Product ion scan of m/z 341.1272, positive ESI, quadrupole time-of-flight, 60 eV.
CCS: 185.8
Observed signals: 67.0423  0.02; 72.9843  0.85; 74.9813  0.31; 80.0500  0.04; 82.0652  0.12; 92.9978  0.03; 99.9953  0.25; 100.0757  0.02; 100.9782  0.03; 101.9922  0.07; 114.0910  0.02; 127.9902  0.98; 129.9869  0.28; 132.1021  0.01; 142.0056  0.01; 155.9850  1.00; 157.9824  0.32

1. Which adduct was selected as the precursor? [M+H]+
2. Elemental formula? C16H21ClN2O4
3. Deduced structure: COC1CC(CO)N(C(=O)c2cnc(OCC3CC3)c(Cl)c2)C1
